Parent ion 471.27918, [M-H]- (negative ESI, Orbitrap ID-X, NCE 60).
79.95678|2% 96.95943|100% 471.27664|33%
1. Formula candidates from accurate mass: C21H40F4N4OS (+1.2 ppm), C25H44O6S (+1.3 ppm), C21H43F2N2O5P (-2.8 ppm), C20H45ClN4O4S (+3.1 ppm), C24H47Cl2FO3 (-4.6 ppm); 55 CHNOPSFCl formulas within 5 ppm
2. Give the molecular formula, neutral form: C25H44O6S
3. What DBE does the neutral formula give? 4
4. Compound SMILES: CCC1C(O)C2C3CCC(C(C)CCOS(=O)(=O)O)C3(C)CCC2C2(C)CCC(O)CC12
